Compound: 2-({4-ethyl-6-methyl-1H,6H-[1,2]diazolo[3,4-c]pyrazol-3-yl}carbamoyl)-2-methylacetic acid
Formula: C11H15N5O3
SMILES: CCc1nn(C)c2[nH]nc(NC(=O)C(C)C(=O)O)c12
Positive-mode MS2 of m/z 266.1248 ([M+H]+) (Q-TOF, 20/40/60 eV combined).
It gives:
tall: m/z 149.083 [C7H9N4+] 192.089 [C8H10N5O+]
medium: m/z 122.072 134.059 151.098 [C7H11N4+] 177.115 248.115 [C11H14N5O2+] 266.125 [C11H16N5O3+]
